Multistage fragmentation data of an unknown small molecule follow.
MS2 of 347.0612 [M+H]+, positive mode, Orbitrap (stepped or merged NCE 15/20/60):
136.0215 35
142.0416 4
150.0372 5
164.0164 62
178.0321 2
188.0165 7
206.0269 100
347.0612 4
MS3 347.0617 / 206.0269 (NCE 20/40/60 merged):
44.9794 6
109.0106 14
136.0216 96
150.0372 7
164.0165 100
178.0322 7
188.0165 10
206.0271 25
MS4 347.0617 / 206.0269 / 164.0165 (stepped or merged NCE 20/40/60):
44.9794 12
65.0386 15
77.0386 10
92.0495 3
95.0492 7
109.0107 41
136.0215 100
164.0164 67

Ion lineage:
C17H16ClN2O2S+, minus C7H8ClN gives C10H8NO2S+, minus C2H2O gives C8H6NOS+
Question: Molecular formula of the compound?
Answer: C17H15ClN2O2S
Question: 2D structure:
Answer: CN(C(=O)CC1Sc2ccccc2NC1=O)c1ccc(Cl)cc1
